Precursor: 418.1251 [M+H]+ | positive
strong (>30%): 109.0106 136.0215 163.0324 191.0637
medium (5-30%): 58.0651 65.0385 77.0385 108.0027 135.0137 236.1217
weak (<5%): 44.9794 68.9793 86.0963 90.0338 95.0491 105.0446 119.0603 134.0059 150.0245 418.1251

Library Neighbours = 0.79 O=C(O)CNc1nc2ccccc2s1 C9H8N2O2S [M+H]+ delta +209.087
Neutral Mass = 417.1181
Formula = C20H23N3O3S2
Precursor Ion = C20H24N3O3S2+
Smiles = CN(C)CCCN(C(=O)CS(=O)(=O)c1ccccc1)c1nc2ccccc2s1
Instrument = Orbitrap ID-X, MSn scans merged into one pseudo-MS2
Collision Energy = NCE 20/30/40/60 merged
